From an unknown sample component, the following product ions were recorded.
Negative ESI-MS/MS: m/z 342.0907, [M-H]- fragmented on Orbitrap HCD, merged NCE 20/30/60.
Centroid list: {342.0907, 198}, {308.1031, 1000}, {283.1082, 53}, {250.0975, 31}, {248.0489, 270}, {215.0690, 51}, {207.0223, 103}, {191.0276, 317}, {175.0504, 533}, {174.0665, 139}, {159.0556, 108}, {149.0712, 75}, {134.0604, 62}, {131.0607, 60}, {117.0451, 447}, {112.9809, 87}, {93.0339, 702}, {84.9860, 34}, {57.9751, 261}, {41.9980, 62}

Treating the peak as [M-H]- leaves a neutral of 342.0907 + 1.0073 = 343.0980 Da.
39 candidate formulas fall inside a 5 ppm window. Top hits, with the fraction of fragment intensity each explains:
C11H18N7O2PS -0.2 ppm, 76%
C10H14FN9O2S +1.3 ppm, 76%
C17H17N3O3S -3.2 ppm, 99%
best_formula=C17H17N3O3S ppm_error=-3.2 rdbe=11
Main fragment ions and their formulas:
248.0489 C11H10N3O2S-, loss of C6H6O
191.0276 C9H7N2OS-, loss of C8H9NO2
117.0451 C7H5N2-, loss of C10H11NO3S
93.0339 C6H5O-, loss of C11H11N3O2S
57.9751 CNS-, loss of C16H16N2O3
Which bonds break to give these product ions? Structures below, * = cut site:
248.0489 *CC(=O)NC(=S)NNC(=O)c1ccc(C)cc1
191.0276 *C(=S)NNC(=O)c1ccc(C)cc1
93.0339 *Oc1ccccc1
Hence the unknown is Cc1ccc(C(=O)NNC(=S)NC(=O)COc2ccccc2)cc1, corresponding to C17H17N3O3S.
